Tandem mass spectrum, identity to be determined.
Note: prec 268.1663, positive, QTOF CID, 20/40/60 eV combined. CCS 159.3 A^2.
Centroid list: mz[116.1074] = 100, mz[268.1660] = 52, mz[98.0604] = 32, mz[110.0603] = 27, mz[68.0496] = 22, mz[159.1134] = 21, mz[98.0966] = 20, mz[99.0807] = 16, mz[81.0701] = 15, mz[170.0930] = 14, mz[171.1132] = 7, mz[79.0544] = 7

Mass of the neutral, [M+H]+ basis: 268.1663 - 1.0073 = 267.1590 Da
Within 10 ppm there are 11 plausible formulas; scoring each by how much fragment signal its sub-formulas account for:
C10H22FN3O4 -1.5 ppm, 56%
C13H21N3O3 +2.7 ppm, 100%
C7H22N7O2P +6.6 ppm, 80%
Assigned: C13H21N3O3; ppm error +2.7; rings + double bonds 5.
The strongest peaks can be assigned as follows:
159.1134 C7H15N2O2+, loss of C6H7NO
116.1074 C6H14NO+, loss of C7H8N2O2
110.0603 C6H8NO+, loss of C7H14N2O2
98.0604 C5H8NO+, loss of C8H14N2O2
68.0496 C4H6N+, loss of C9H16N2O3
Cleaved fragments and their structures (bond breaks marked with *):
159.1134 *NC(=O)NC1CCOC1(C)C
116.1074 *NC1CCOC1(C)C
110.0603 *Cc1c(C)noc1C
98.0604 *c1c(C)noc1C
So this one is 3-[(3,5-dimethyl-1,2-oxazol-4-yl)methyl]-1-(2,2-dimethyloxolan-3-yl)urea, C13H21N3O3, with SMILES Cc1noc(C)c1CNC(=O)NC1CCOC1(C)C.
